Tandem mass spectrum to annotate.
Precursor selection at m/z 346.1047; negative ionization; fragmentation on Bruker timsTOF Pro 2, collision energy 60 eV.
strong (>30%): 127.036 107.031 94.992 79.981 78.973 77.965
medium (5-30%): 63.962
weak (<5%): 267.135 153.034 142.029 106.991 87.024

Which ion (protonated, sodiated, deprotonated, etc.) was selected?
[M-H]-
Ion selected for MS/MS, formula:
C14H18F2N3O3S-
Major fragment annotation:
107.031 C7H4F-; 94.992 H3N2O2S-; 78.973 HNO2S-
Write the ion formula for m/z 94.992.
H3N2O2S-
Molecular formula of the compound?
C14H19F2N3O3S
Groups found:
amide, sulfonamide, benzene ring, piperidine
Resolved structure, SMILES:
NS(=O)(=O)NCC1CCCN(C(=O)c2ccc(C(F)F)cc2)C1
